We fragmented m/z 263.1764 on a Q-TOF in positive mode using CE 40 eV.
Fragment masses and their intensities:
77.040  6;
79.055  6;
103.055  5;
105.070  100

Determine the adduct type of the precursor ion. [M+H]+. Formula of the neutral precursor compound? C15H22N2O2. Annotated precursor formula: C15H23N2O2+. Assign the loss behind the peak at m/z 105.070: C7H14N2O2. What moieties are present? amide, secondary amine, benzene ring. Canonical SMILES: Cc1ccccc1CNCC1(C(N)=O)CCOCC1. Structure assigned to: 4-({[(2-methylphenyl)methyl]amino}methyl)oxane-4-carboxamide.
